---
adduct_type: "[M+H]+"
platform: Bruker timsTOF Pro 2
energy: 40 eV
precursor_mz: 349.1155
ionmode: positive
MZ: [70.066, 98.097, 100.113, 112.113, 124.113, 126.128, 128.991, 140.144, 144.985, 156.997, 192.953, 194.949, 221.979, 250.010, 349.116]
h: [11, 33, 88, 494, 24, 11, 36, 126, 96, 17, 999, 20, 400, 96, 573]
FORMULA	C15H22ClFN2O2S
NAME	4-chloro-2-fluoro-N-[3-(4-methylpiperidin-1-yl)propyl]benzene-1-sulfonamide
SMILES	CC1CCN(CCCNS(=O)(=O)c2ccc(Cl)cc2F)CC1
